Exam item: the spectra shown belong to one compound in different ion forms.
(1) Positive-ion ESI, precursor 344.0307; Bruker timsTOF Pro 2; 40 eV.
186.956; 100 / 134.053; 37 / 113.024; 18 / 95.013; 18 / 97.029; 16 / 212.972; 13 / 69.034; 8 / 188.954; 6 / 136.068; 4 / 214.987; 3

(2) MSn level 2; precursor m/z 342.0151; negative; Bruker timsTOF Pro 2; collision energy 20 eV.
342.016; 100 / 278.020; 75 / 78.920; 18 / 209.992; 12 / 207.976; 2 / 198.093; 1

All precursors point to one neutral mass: 343.0234 from 344.0307 as [M+H]+; 343.0224 from 342.0151 as [M-H]-.
Formula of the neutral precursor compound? C14H15BrFNO3
Major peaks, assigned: from the [M+H]+ precursor, 212.972 C9H7BrF+; 186.956 C7H5BrF+; 134.053 C9H7F+; 113.024 C5H5O3+; 97.029 C5H5O2+
What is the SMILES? O=C(O)C1(C(=O)NCCCc2ccc(Br)cc2F)CC1
So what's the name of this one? 1-{[3-(4-bromo-2-fluorophenyl)propyl]carbamoyl}cyclopropane-1-carboxylic acid
